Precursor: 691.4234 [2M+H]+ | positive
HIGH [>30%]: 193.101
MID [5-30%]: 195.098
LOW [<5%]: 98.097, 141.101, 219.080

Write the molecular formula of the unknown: C16H31N3O3S
Report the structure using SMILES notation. CS(=O)(=O)NCC1CCCCN1C(=O)NC1CCCCCCC1
MS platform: Bruker timsTOF Pro 2
Energy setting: 60 eV
Collision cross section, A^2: 254.8
